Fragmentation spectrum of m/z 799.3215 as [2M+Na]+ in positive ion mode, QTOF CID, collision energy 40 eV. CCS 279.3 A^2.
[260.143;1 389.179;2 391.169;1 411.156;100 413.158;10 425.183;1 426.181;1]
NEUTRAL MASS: 388.1666
FORMULA: C20H25ClN4O2
SMILES: O=C(CCc1nc(-c2ccc(Cl)cc2)no1)N1CCC2(CCNCC2)CC1
